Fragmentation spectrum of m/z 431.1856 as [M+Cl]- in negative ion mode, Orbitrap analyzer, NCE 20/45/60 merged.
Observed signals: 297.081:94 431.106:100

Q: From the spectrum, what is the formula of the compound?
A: C22H28N4O3
Q: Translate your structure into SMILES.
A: Cc1ccc(NC(=O)NCC(c2ccc3c(c2)OCO3)N2CCN(C)CC2)cc1
